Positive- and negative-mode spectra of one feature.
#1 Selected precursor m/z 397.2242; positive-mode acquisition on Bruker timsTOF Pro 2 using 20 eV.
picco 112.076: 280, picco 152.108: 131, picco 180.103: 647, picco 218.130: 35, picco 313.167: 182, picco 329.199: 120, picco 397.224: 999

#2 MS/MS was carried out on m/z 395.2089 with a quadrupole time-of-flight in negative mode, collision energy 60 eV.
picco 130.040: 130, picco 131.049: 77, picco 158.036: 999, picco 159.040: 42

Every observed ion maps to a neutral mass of 396.2169 from 397.2242 as [M+H]+; 396.2162 from 395.2089 as [M-H]-.
1. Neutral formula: C22H28N4O3
2. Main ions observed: from the [M-H]- precursor, 158.036 C8H4N3O-; 131.049 C9H7O-; 130.040 C7H4N3-
3. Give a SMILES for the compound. CC(C)(C)c1nc(-c2ccc(NC(=O)C3CCN(C(=O)C4CC4)CC3)cc2)no1
